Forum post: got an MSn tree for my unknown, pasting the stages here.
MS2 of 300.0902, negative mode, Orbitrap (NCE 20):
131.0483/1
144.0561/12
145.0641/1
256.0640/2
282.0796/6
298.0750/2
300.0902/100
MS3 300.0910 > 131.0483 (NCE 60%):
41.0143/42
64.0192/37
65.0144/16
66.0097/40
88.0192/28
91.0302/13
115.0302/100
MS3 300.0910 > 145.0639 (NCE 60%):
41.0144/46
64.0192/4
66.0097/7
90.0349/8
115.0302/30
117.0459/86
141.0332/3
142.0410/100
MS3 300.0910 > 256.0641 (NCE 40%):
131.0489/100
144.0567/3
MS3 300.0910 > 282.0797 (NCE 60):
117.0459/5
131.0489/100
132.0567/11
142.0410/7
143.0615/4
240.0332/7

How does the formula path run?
C16H15ClN3O- -(C9H10ClO)-> C7H5N3-
C16H15ClN3O- -(C8H8ClO)-> C8H7N3-
C16H15ClN3O- -(C2H4O)-> C14H11ClN3-
C16H15ClN3O- -(H2O)-> C16H13ClN3-
Q: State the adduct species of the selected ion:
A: [M-H]-
Q: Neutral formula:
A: C16H16ClN3O
Q: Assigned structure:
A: OCCNc1nc2ccccc2n1Cc1cccc(Cl)c1
